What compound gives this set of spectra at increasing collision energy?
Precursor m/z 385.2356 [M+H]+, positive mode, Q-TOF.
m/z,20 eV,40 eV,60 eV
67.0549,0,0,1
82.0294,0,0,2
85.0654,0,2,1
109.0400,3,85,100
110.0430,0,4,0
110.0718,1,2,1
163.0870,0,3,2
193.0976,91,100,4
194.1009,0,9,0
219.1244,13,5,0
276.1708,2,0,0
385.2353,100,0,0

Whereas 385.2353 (C20H29N6O2+) is the most intense fragment under gentle conditions, 109.0400 (C5H5N2O+) prevails under harsh ones.
{"fragments": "219.1244 C11H15N4O+, 193.0976 C10H13N2O2+, 109.0400 C5H5N2O+", "formula": "C20H28N6O2", "smiles": "Cc1c(C(=O)N2CCC(N(C)c3cccnn3)CC2)cnn1C1CCOCC1"}
